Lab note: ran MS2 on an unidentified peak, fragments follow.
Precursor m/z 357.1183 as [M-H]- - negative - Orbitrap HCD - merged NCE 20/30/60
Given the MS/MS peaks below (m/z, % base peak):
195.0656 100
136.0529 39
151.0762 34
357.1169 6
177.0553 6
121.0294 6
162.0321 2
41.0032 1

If [M-H]- is correct, the neutral compound is 357.1183 + 1.0073 = 358.1256 Da.
Of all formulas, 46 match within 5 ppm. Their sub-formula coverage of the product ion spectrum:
C17H23FO5S +1.5 ppm, 100%
C10H15FN10O4 -1.7 ppm, 100%
C16H22O9 -2.3 ppm, 100%
Tie-break: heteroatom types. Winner C16H22O9 (-2.3 ppm, RDBE 6); runner-up C17H23FO5S needs more element kinds.
Can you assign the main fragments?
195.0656 C10H11O4-, loss of an anhydrohexose (C6H10O5)
177.0553 C10H9O3-, loss of a hexose (C6H12O6)
151.0762 C9H11O2-, loss of C7H10O7
136.0529 C8H8O2-, loss of C8H13O7
121.0294 C7H5O2-, loss of C9H16O7
Substructure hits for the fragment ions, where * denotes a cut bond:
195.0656 *Oc1cc(OC)ccc1CCC(=O)O
177.0553 *c1cc(OC)ccc1CCC(=O)O
151.0762 *CCc1ccc(OC)cc1O*
136.0529 *Cc1ccc(OC)cc1O*
Q: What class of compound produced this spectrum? Organooxygen compounds / Carbohydrates and carbohydrate conjugates
What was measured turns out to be COc1ccc(CCC(=O)O)c(OC2OC(CO)C(O)C(O)C2O)c1, i.e. C16H22O9.
